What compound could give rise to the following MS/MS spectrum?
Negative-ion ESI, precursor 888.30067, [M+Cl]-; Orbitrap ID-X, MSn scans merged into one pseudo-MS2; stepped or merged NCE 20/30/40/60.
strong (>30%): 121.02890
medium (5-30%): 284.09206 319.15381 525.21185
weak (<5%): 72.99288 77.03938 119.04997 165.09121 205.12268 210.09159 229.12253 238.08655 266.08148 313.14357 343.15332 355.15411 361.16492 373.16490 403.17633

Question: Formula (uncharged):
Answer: C47H51NO14
Question: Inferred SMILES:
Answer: CC(=O)OC1C(=O)C2(C)C(O)CC3OCC3(OC(C)=O)C2C(OC(=O)c2ccccc2)C2(O)CC(OC(=O)C(O)C(NC(=O)c3ccccc3)c3ccccc3)C(C)=C1C2(C)C
